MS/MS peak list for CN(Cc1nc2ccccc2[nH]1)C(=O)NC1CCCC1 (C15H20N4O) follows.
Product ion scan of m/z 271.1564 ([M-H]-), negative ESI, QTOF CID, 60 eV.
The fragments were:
117.046(59) [C7H5N2-] 130.054(100) [C8H6N2-] 142.041(4) [C8H4N3-] 144.056(3) [C8H6N3-] 158.072(3) [C9H8N3-] 160.088(8) [C9H10N3-]
CCS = 166.2
